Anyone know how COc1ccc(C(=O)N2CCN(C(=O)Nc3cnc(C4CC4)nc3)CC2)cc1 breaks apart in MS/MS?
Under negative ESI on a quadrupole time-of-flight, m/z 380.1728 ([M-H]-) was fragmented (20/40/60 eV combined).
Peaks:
| MZ | int | Ion |
| --- | --- | --- |
| 380.173 | 100 | C20H22N5O3- |
| 219.114 | 94 | C12H15N2O2- |
| 150.056 | 13 | C8H8NO2- |
| 148.040 | 6 | C8H6NO2- |
| 107.050 | 4 | C7H7O- |
| 134.072 | 3 | C7H8N3- |
| 162.056 | 2 | C9H8NO2- |
| 92.027 | 2 | C4H2N3- |
| 120.021 | 2 | C5H2N3O- |
